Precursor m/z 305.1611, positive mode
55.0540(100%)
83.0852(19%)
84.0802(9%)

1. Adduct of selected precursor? [M+H]+
2. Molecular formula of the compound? C15H20N4O3
3. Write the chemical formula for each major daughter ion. 84.0802 C5H10N+, 83.0852 C6H11+, 55.0540 C4H7+
4. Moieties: amide; piperidine; pyrimidine
5. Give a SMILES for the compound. CC1CCN(C(=O)C(=O)N2CCc3c(nc[nH]c3=O)C2)CC1
6. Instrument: Orbitrap ID-X
7. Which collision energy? NCE 60%
